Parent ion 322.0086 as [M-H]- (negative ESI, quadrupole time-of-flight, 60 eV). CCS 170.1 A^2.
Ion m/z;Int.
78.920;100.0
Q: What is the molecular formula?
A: C14H14BrNO3
Q: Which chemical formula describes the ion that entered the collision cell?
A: C14H13BrNO3-
Q: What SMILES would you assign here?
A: O=C(O)C1CC1C(=O)NC1(c2ccc(Br)cc2)CC1
